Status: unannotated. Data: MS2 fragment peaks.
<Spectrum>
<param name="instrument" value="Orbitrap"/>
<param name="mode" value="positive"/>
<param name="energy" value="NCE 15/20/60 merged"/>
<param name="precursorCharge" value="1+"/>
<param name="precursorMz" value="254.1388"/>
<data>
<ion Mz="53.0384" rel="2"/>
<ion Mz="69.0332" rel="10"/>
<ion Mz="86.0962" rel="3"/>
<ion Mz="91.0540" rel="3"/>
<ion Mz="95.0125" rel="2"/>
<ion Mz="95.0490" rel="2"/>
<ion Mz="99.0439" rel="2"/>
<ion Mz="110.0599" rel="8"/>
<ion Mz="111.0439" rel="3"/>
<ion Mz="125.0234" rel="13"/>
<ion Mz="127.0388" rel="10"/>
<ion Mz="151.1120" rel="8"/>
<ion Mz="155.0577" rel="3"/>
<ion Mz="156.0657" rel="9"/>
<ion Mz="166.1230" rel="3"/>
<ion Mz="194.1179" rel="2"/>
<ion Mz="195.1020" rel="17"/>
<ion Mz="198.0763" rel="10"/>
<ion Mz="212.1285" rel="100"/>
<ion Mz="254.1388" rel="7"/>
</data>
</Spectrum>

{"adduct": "[M+H]+", "neutral_mass": "253.1314", "fragments": "212.1285 C11H18NO3+; 195.1020 C11H15O3+; 127.0388 C6H7O3+; 125.0234 C6H5O3+; 69.0332 C4H5O+", "formula": "C13H19NO4", "class": "Pyranones and derivatives", "groups": "amide; methoxy", "name": "Campyrone A", "smiles": "CCC(C)C(NC(C)=O)c1cc(OC)cc(=O)o1", "reported_from": "Aspergillus niger"}
